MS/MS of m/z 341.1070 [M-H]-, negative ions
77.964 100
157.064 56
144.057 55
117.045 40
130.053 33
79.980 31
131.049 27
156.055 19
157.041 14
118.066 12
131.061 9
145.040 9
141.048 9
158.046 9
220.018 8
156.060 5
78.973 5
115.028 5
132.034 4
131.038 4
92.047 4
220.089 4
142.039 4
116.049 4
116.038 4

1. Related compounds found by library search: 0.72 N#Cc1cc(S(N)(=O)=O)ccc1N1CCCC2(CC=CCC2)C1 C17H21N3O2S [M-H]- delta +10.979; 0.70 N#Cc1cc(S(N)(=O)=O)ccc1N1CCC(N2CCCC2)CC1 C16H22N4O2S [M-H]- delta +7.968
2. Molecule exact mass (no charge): 342.1150
3. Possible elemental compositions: C17H18N4O2S (-2.3 ppm), C9H20ClFN8OS (-3.1 ppm), C17H15F5N2 (-3.7 ppm); 76 CHNOPSFCl formulas within 10 ppm
4. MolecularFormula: C17H18N4O2S
5. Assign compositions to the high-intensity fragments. 130.053 C8H6N2-; 118.066 C8H8N-; 117.045 C7H5N2-; 79.980 H2NO2S-; 77.964 NO2S-
6. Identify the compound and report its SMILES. N#Cc1cc(S(N)(=O)=O)ccc1N1CCN(c2ccccc2)CC1
7. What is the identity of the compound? 3-cyano-4-(4-phenylpiperazin-1-yl)benzene-1-sulfonamide
8. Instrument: Bruker timsTOF Pro 2
9. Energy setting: 60 eV
10. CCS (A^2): 190.1
